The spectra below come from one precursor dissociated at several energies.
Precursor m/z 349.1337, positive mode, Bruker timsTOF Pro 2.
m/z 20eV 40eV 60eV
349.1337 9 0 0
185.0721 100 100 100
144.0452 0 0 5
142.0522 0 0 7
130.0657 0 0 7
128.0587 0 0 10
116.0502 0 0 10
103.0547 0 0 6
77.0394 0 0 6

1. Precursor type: [M+H]+
2. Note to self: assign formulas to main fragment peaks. 185.0721 C11H9N2O+
3. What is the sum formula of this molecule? C16H20N4O3S
4. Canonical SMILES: Cn1ncc(C(=O)N2CCN(S(C)(=O)=O)CC2)c1-c1ccccc1
